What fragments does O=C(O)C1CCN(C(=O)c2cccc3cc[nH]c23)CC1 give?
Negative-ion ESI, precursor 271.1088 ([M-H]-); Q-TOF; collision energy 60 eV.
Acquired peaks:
Medium (5-30%): 141.0461 [C9H5N2-]
Strong (above 30% of base peak): 116.0507 [C8H6N-] 115.0428 [C8H5N-] 114.0354 [C8H4N-]
